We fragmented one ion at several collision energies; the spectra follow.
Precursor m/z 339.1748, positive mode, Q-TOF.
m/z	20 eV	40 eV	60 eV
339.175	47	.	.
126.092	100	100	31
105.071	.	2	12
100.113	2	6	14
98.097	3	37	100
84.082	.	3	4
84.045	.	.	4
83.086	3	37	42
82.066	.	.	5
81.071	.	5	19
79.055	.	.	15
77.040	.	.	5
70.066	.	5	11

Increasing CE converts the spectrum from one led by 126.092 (C7H12NO+) to one led by 98.097 (C6H12N+).
Which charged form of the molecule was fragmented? [M+H]+
Assigned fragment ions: 126.092 C7H12NO+; 105.071 C8H9+; 100.113 C6H14N+; 98.097 C6H12N+; 83.086 C6H11+; 81.071 C6H9+; 79.055 C6H7+; 70.066 C4H8N+
Formula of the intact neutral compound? C17H26N2O3S
Identify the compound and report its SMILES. O=C(NCCS(=O)(=O)CCc1ccccc1)N1CCCCCC1
